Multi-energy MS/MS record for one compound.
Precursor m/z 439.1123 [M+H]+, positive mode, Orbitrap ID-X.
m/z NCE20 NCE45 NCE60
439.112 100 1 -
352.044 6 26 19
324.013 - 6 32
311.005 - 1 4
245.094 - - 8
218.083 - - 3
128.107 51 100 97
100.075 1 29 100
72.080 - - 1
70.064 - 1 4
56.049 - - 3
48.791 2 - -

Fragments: 352.044 C18H15BrN3+, 324.013 C16H11BrN3+, 128.107 C7H14NO+
Formula: C22H23BrN4O
Smiles: Brc1ccc(-c2cn3c4ccccc4nc3n2CCCN2CCOCC2)cc1
